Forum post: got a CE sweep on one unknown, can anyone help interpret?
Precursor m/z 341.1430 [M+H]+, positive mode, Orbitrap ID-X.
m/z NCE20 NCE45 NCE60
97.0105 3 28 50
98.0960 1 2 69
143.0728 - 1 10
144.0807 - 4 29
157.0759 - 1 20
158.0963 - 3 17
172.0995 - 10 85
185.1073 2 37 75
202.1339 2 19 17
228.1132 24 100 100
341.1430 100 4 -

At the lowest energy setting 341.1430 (C18H21N4OS+) is the base peak; at the highest, 228.1132 (C13H14N3O+) is.
{"formula": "C18H20N4OS", "smiles": "C(CNC(=O)NCc1cccs1)c1ccc(-c2ccnn2C)cc1"}
